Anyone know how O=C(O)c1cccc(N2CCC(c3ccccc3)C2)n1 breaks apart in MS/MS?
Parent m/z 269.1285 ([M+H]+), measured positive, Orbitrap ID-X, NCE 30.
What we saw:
+++ (> 30 %)	223.1231 [C15H15N2+]
++ (5–30 %)	131.0855 [C10H11+]	195.0917 [C13H11N2+]	269.1288 [C16H17N2O2+]
